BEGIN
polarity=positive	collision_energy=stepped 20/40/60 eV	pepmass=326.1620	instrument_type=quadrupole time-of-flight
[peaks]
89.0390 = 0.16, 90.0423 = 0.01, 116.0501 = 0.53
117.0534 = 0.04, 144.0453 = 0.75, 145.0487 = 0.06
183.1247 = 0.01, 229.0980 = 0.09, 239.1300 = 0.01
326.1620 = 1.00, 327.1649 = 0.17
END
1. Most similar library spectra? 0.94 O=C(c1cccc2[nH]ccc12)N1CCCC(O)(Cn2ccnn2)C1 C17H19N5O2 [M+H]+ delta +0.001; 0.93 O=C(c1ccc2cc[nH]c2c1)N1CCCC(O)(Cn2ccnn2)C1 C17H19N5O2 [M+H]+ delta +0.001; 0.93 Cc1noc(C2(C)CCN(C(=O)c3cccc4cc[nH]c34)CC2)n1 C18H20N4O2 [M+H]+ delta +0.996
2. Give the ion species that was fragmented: [M+H]+
3. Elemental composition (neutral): C17H19N5O2
4. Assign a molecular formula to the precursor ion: C17H20N5O2+
5. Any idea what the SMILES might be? CCn1cnnc1C1CN(C(=O)c2ccc(C#N)cc2C)CCO1
6. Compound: 4-[2-(4-ethyl-4H-1,2,4-triazol-3-yl)morpholine-4-carbonyl]-3-methylbenzonitrile
